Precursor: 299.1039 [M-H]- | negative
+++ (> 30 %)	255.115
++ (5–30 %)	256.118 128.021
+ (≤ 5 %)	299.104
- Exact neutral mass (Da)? 300.1110
- Formulas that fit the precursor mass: C8H18ClFN6O3 (-0.4 ppm), C16H16N2O4 (+0.6 ppm), C9H22ClN4O3P (-2.1 ppm), C10H21ClN2O6 (+7.9 ppm); 43 CHNOPSFCl formulas within 10 ppm
- Formula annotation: C16H16N2O4
- Can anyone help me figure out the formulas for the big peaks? 255.115 C15H15N2O2-
- What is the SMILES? O=C(O)CC1COCCN1C(=O)c1cncc2ccccc12
- MS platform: Bruker timsTOF Pro 2
- CE: 20 eV
- Collision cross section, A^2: 188.2
